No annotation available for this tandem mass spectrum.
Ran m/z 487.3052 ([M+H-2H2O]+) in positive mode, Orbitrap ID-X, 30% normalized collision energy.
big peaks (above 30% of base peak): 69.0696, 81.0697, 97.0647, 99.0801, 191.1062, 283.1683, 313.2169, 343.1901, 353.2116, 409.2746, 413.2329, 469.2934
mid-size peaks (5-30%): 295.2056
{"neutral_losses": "H2O (water) to 469.2934", "formula": "C29H46O8", "smiles": "CC(=O)OC1CC2(C)C(CC1O)C(=O)C=C1C2CCC2(C)C(C(C)(O)C(O)CCC(C)(C)O)CCC12O", "name": "2-O-Acetyl-20-hydroxyecdysone"}
